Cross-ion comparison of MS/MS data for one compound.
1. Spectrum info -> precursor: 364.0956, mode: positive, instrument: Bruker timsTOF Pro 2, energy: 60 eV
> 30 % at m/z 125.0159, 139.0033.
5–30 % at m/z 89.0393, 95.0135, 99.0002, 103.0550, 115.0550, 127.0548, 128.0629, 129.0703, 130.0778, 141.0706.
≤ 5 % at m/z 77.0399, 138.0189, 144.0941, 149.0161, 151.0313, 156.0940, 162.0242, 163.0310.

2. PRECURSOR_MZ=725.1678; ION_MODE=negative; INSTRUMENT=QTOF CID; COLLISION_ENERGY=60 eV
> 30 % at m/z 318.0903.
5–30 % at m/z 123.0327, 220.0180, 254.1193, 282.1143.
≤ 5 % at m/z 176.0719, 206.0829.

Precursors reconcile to 363.0883 from 364.0956 as [M+H]+, 363.0875 from 725.1678 as [2M-H]-.
{"formula": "C18H18ClNO5", "fragments": "from the [M+H]+ precursor, 139.0033 C6H3O4+; 129.0703 C10H9+; 128.0629 C10H8+; 125.0159 C7H6Cl+; 95.0135 C5H3O2+", "smiles": "O=C(O)c1ccc(C(=O)NCC2(c3ccccc3Cl)CCOCC2)o1"}
